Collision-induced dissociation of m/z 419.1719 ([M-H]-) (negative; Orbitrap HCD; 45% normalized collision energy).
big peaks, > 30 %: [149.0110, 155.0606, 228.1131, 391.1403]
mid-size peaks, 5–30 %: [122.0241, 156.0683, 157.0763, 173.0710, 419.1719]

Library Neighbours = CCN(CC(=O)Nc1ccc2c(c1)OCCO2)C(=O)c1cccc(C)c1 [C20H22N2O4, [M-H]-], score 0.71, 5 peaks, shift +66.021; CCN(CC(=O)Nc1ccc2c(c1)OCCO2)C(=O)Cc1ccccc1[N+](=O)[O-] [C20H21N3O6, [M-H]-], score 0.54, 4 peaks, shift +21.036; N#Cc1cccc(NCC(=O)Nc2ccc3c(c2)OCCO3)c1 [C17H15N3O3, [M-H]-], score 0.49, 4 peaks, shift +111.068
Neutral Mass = 420.1798
Candidate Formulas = C16H34Cl2N2O6 (-0.5 ppm), C14H30ClFN4O7 (+1.1 ppm), C23H24N4O4 (-1.4 ppm), C12H27ClF2N8O4 (-4.8 ppm); 72 CHNOPSFCl formulas within 5 ppm
Formula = C23H24N4O4
Fragments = 391.1403 C21H19N4O4-; 228.1131 C13H14N3O-; 155.0606 C10H7N2-
Smiles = N(C(=O)Cn1cc(-c2ccccc2)c(N2CCOCC2)n1)c1ccc2c(c1)OCCO2
